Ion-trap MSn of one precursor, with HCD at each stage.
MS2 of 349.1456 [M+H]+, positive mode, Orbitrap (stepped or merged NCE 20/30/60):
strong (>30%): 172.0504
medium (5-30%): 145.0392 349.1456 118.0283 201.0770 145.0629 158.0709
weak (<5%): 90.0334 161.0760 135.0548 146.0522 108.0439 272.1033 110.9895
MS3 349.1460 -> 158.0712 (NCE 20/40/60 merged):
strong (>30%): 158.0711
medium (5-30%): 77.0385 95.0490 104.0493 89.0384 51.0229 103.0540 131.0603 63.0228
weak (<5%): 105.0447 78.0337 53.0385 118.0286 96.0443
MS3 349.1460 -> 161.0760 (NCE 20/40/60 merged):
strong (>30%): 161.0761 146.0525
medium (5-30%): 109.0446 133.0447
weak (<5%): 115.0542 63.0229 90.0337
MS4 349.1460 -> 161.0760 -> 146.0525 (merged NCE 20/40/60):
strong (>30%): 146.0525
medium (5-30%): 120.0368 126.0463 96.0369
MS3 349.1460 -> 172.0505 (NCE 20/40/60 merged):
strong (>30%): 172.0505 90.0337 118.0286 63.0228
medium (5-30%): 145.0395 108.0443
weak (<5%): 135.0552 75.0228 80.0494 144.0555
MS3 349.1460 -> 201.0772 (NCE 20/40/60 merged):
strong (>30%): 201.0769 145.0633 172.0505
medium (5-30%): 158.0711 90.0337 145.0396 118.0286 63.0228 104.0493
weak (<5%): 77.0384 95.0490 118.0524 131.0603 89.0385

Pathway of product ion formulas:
C20H18FN4O+ -(C9H8N4O)-> C11H10F+ -(CH3)-> C10H7F+
C20H18FN4O+ -(C11H12FN)-> C9H6N3O+
C20H18FN4O+ -(C10H9F)-> C10H9N4O+
1. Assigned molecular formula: C20H17FN4O
2. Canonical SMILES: O=C(c1ccc(-n2cncn2)cc1)N1CC=C(c2ccc(F)cc2)CC1
